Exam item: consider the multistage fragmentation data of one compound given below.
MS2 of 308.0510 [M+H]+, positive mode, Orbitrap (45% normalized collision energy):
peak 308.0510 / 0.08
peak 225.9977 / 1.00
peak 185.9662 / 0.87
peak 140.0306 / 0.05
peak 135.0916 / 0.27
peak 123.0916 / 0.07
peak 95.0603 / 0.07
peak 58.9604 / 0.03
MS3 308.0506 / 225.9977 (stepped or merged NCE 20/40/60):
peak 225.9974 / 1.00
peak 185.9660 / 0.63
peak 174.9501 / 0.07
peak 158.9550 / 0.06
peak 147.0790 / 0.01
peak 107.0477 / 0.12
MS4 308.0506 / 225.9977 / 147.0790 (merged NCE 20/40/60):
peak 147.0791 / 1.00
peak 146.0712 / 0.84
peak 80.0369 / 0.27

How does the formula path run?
C12H15BrN5+, minus C4H6N2 gives C8H9BrN3+, minus Br gives C8H9N3+
Question: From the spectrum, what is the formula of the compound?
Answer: C12H14BrN5
Question: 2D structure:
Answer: Cc1cnn(CC2CN(c3ncc(Br)cn3)C2)c1
Question: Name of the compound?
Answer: 5-bromo-2-{3-[(4-methyl-1H-pyrazol-1-yl)methyl]azetidin-1-yl}pyrimidine
